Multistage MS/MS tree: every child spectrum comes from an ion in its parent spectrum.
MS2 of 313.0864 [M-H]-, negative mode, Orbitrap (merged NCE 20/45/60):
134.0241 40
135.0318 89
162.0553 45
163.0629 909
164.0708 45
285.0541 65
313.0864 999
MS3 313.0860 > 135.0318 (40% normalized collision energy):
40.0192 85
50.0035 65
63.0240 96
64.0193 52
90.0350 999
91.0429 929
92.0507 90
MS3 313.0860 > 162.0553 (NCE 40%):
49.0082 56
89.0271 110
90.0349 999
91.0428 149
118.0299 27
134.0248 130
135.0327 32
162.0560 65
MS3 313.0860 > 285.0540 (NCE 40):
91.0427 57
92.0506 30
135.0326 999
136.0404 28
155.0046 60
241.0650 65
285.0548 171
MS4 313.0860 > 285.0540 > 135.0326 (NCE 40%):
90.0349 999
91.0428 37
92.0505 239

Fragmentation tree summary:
C13H17N2O5S- -(C6H12NO3S)-> C7H5NO2-
C13H17N2O5S- -(C4H9NO3S)-> C9H8NO2-
C13H17N2O5S- -(C2H4)-> C11H13N2O5S- -(C4H8NO3S)-> C7H5NO2-
Which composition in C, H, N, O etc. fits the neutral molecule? C13H18N2O5S
Structural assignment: CCOC(=O)c1ccc(NS(=O)(=O)N2CCOCC2)cc1
